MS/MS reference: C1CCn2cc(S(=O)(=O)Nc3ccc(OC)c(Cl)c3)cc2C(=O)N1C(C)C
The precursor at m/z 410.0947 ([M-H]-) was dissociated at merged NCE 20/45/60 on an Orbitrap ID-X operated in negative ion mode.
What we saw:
66.0343	2.0
163.1233	2.9
191.1180	100.0
255.0798	75.9
395.0706	31.1
410.0946	39.3
